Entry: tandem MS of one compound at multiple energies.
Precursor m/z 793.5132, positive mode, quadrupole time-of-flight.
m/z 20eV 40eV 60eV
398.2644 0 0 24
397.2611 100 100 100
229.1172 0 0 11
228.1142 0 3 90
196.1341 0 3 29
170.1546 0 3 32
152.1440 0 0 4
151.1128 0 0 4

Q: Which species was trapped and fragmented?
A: [2M+H]+
Q: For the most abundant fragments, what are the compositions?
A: 397.2611 C23H33N4O2+, 228.1142 C13H14N3O+, 196.1341 C11H18NO2+, 170.1546 C10H20NO+
Q: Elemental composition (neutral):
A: C23H32N4O2
Q: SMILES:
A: CC(C)c1c(NC(=O)N2CCCC(C3CCCCO3)C2)cnn1-c1ccccc1
Q: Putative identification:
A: 3-(oxan-2-yl)-N-[1-phenyl-5-(propan-2-yl)-1H-pyrazol-4-yl]piperidine-1-carboxamide
